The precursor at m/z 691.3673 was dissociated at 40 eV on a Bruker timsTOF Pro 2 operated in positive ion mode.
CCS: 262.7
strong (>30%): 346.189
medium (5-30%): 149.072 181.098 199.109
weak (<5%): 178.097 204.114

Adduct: [2M+H]+
Formula: C17H23N5O3
Smiles: CNC(=O)C1CC(=O)N(C2CN(C(=O)c3cnn(CC4CC4)c3)C2)C1
